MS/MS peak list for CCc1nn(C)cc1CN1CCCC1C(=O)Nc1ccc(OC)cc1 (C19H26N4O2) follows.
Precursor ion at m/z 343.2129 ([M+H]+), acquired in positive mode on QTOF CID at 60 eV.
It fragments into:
LOW [0-5%]	80.050 [C5H6N+], 68.050 [C4H6N+], 81.058 [C5H7N+], 96.081 [C6H10N+], 97.076 [C5H9N2+], 70.066 [C4H8N+], 136.076 [C8H10NO+]
MID [5-30%]	95.061 [C5H7N2+], 82.065 [C5H8N+], 108.068 [C6H8N2+], 67.042 [C4H5N+]
HIGH [30-100%]	123.092 [C7H11N2+]
